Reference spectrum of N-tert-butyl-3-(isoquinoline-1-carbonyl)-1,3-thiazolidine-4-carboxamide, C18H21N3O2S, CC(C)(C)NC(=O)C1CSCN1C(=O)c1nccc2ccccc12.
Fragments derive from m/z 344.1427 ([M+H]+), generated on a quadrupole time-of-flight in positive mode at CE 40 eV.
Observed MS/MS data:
104.017 <2> [C3H6NOS+], 128.050 <100> [C9H6N+], 146.061 <4>, 156.045 <24> [C10H6NO+], 185.072 <23> [C11H9N2O+], 210.079 <6> [C13H10N2O+], 243.060 <22> [C13H11N2OS+], 271.055 <6> [C14H11N2O2S+]
CCS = 181.4
